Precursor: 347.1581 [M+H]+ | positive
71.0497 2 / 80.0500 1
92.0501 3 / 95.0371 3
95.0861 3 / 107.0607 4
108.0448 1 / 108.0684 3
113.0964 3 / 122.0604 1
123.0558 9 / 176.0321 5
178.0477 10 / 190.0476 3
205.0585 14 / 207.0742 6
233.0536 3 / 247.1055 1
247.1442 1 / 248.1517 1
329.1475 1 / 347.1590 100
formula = C16H21F3N2O3
groups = amide; pyridine; trifluoromethyl
smiles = C(F)(F)(F)COc1cnccc1CNC(=O)C1CCCOC1CC
instrument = Bruker timsTOF Pro 2
collision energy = 20/40/60 eV combined
ccs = 181.6
